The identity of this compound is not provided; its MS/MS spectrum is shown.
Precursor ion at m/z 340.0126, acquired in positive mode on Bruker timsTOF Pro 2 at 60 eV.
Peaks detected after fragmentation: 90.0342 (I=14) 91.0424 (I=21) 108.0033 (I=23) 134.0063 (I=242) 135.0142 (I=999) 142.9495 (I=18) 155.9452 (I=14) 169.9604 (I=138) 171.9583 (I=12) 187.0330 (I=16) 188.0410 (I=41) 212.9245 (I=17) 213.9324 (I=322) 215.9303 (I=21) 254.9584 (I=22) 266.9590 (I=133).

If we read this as [M+H]+, the neutral should be 340.0126 - 1.0073 = 339.0053 Da.
Allowing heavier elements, C13H14BrN3OS fits at +3.6 ppm (RDBE 8).
Identify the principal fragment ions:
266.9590 C10H8BrN2S+, loss of C3H7NO
188.0410 C10H8N2S+, loss of C3H7BrNO
Cleaved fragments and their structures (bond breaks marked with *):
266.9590 *CCc1nc(-c2ccc(Br)cn2)cs1
188.0410 *CCc1nc(-c2ccc(*)cn2)cs1
The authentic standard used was N-{2-[4-(5-bromopyridin-2-yl)-1,3-thiazol-2-yl]ethyl}-N-methylacetamide, C13H14BrN3OS, SMILES CC(=O)N(C)CCc1nc(-c2ccc(Br)cn2)cs1.
